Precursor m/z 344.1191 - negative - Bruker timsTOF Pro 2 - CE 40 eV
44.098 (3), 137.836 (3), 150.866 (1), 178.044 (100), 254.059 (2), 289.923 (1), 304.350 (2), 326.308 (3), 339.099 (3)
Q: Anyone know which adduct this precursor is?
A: [M+HCOO]-
Q: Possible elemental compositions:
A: C15H17N5S (+1.4 ppm), C10H21NO9 (-2.5 ppm), C14H22ClN3S (-4.7 ppm), C11H25NO4S2 (-5.4 ppm), C9H19F2N5O2S (-6.2 ppm); 30 CHNOPSFCl formulas within 10 ppm
Q: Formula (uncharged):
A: C15H17N5S
Q: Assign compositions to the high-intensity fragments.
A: 178.044 C8H8N3S-
Q: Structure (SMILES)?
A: CCc1cc2c(NC3CCCc4cn[nH]c43)ncnc2s1
